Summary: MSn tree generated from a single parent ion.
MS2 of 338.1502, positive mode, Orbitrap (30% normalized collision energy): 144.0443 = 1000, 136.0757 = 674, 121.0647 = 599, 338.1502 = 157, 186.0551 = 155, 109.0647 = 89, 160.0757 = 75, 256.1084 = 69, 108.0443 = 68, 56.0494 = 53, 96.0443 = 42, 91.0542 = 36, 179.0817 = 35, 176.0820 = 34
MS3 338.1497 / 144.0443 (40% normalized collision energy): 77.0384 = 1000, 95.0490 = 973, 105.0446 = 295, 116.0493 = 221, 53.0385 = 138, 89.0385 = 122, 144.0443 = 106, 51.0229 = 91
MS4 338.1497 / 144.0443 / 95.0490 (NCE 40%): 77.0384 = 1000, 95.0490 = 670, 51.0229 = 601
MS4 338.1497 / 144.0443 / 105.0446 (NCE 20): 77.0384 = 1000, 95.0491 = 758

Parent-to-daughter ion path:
C19H20N3O3+, minus C10H14N2O2 gives C9H6NO+
{"adduct": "[M+H]+", "formula": "C19H19N3O3", "smiles": "CCC(=NNC(=O)c1c(-c2ccccc2)noc1C)c1ccc(C)o1"}
